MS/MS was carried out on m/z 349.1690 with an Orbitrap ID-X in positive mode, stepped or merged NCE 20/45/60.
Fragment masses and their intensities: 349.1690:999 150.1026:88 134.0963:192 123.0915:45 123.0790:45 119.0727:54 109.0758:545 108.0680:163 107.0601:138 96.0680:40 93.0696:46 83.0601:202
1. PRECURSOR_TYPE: [M+H]+
2. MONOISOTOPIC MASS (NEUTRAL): 348.1620
3. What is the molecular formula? C17H24N4O2S
4. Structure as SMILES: Cc1ccc(S(=O)(=O)N2CCC(c3nccn3C)C2)cc1N(C)C
